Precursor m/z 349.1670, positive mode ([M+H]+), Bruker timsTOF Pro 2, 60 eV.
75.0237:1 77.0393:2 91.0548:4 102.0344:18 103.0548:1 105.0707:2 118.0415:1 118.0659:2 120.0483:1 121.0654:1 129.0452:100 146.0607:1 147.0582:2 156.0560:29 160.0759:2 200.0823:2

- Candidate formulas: C17H29FO2S2 (+1.2 ppm), C20H20N4O2 (+3.2 ppm), C10H18F2N10O2 (+4.3 ppm), C14H28ClF3N2S (-4.8 ppm), C10H26F2N6OS2 (+5.6 ppm); 59 CHNOPSFCl formulas within 10 ppm
- Provide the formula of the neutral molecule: C20H20N4O2
- What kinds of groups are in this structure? amide; methoxy; secondary amine; benzene ring; piperazine
- Which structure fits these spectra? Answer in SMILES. COc1ccccc1C1CN(C(=O)c2cnc3ccccc3n2)CCN1
